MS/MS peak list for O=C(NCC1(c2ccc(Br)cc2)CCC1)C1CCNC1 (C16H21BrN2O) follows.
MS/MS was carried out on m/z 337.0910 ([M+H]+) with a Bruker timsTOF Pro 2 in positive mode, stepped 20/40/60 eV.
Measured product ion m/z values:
> 30 %: 98.060 [C5H8NO+]	168.965 [C7H6Br+]	337.092 [C16H22BrN2O+]. 5–30 %: 70.066 [C4H8N+]	86.060 [C4H8NO+]	129.070 [C10H9+]	144.094 [C11H12+]	223.013 [C11H12Br+]	308.065 [C15H19BrNO+].
CCS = 172.2
